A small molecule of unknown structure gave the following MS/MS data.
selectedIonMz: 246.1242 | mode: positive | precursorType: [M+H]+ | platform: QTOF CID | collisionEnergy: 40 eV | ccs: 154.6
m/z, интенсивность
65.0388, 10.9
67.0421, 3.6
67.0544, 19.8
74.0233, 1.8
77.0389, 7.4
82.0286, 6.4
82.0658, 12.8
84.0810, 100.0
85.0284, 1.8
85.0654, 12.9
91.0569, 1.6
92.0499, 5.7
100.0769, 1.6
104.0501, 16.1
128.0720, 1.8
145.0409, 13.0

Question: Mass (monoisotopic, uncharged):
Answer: 245.1164
Question: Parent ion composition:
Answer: C13H16N3O2+
Question: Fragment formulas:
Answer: 145.0409 C8H5N2O+, 84.0810 C5H10N+, 67.0544 C5H7+
Question: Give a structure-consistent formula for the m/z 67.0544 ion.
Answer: C5H7+
Question: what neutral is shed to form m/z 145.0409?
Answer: C5H11NO
Question: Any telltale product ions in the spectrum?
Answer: 84.0810 = tetrahydropyridinium (piperidine type); 77.0389 = phenyl
Question: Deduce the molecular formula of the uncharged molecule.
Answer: C13H15N3O2
Question: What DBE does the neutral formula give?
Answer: 8
Question: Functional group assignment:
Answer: alcohol, aniline nitrogen, benzene ring, piperidine
Question: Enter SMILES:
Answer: OC1CCCN(c2nc(-c3ccccc3)no2)C1
